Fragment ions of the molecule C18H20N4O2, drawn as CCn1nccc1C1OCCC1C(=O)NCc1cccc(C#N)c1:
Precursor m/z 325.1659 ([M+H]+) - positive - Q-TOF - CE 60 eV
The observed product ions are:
	116.050 (999) "C8H6N+"
	89.039 (326) "C7H5+"
	121.077 (268) "C7H9N2+"
	81.045 (213) "C4H5N2+"
	94.066 (159) "C6H8N+"
	119.061 (111) "C7H7N2+"
	80.050 (56) "C5H6N+"
	95.025 (52) "C4H3N2O+"
	92.050 (49) "C6H6N+"
	109.076 (39) "C6H9N2+"
	77.040 (39) "C6H5+"
	81.057 (37) "C5H7N+"
	106.054 (30) "C6H6N2+"
	93.058 (29) "C6H7N+"
	107.061 (27) "C6H7N2+"
	108.068 (24) "C6H8N2+"
Ion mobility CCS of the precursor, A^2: 170.5
